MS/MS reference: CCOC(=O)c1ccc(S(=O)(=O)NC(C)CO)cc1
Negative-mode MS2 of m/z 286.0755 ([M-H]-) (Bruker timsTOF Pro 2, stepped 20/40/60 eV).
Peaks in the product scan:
MAJOR [over 30%]:
165.0560 286.0763
MODERATE [5 to 30%]:
91.0433 92.0275 92.0510 93.0350 120.0217 135.0327 136.0169 137.0249 149.0615 164.0723 220.0989 222.1140 228.0336
MINOR [up to 5%]:
76.0325 156.0126 213.0226 284.0615
